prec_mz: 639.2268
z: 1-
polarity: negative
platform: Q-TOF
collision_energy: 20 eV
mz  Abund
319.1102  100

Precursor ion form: [2M-H]-. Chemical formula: C16H17FN2O4.
